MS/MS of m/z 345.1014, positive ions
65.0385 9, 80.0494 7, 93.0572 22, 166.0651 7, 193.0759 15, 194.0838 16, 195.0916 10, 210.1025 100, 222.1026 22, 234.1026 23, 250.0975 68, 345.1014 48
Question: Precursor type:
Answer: [M+H]+
Question: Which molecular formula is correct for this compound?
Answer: C16H16N4O3S
Question: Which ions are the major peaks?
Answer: 250.0975 C15H12N3O+; 234.1026 C15H12N3+; 222.1026 C14H12N3+; 210.1025 C13H12N3+; 195.0916 C13H11N2+; 193.0759 C13H9N2+; 93.0572 C6H7N+
Question: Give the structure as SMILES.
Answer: c1cc(-n2ncc3ccccc32)ccc1NC(=O)CS(=O)(=O)NC
Question: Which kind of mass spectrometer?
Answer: Orbitrap ID-X, MSn scans merged into one pseudo-MS2
Question: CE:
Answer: merged NCE 20/30/40/60
